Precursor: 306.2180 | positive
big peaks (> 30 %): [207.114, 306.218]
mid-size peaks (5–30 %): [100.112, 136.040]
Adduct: [M+H]+
Formula: C17H27N3O2
Smiles: C(C)(C)(CNC(=O)c1ccn(C)c(=O)c1)N1CCCC(C)C1
Instrument: Bruker timsTOF Pro 2
Collision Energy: 20 eV
Ccs: 179.3
